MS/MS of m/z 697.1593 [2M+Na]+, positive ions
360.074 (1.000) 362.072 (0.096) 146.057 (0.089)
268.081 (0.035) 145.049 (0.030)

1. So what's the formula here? C13H15N5O4S
2. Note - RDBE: 9
3. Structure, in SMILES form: Cc1cc([N+](=O)[O-])c(S(=O)(=O)N2CCCn3ncnc32)cc1C
4. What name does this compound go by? 4-(4,5-dimethyl-2-nitrobenzenesulfonyl)-4H,5H,6H,7H-[1,2,4]triazolo[1,5-a]pyrimidine
5. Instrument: Bruker timsTOF Pro 2
6. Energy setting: stepped 20/40/60 eV
7. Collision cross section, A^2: 255.2
